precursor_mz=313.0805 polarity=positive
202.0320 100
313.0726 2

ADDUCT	[M+H]+
CANDIDATE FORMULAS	C17H13FN2OS (-0.1 ppm), C11H12F4N2O4 (-0.3 ppm), C10H13N6O4P (-1.2 ppm), C20H12N2S (+3.5 ppm); 34 CHNOPSFCl formulas within 5 ppm
FORMULA	C17H13FN2OS
FRAGMENTS	202.0320 C11H8NOS+
SMILES	Nc1sc(-c2ccccc2)cc1C(=O)Nc1ccc(F)cc1
NAME	2-amino-N-(4-fluorophenyl)-5-phenylthiophene-3-carboxamide
INSTRUMENT	Orbitrap ID-X
COLLISION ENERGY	NCE 20%
